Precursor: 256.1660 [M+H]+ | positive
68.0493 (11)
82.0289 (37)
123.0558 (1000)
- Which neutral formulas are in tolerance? C12H21N3O3 (+1.7 ppm), C10H23F2N3S (+2.5 ppm), C10H18FN7 (-8.0 ppm); 7 CHNOPSFCl formulas within 10 ppm
- Molecular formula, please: C12H21N3O3
- Best-matching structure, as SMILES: COCCN(CCOC)C(=O)c1cnn(C)c1C
- Which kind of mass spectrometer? Bruker timsTOF Pro 2
- Energy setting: 40 eV
- CCS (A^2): 155.6
